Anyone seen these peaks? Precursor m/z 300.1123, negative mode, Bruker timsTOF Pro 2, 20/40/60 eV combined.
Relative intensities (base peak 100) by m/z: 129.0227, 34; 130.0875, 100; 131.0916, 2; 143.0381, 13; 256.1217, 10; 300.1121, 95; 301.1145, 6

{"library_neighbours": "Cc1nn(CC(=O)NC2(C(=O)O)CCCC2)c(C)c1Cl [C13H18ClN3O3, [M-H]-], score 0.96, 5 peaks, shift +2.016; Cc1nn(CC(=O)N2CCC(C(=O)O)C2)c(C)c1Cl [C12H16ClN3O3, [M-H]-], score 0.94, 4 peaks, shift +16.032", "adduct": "[M-H]-", "formula": "C13H20ClN3O3", "smiles": "Cc1nn(CC(=O)NC(CC(C)C)C(=O)O)c(C)c1Cl"}
